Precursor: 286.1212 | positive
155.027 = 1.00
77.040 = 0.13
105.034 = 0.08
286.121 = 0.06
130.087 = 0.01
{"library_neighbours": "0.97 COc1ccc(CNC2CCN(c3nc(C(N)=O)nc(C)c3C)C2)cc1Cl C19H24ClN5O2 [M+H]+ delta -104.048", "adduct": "[M+H]+", "candidate_formulas": "C10H21FNO5P (-0.8 ppm), C14H20ClNO3 (+2.6 ppm), C20H15NO (-5.1 ppm); 29 CHNOPSFCl formulas within 10 ppm", "formula": "C14H20ClNO3", "fragments": "155.027 C8H8ClO+; 105.034 C7H5O+; 77.040 C6H5+", "smiles": "COc1ccc(CN2CC(OC)CC2CO)cc1Cl", "instrument": "Bruker timsTOF Pro 2", "collision_energy": "stepped 20/40/60 eV", "ccs": "166.3"}
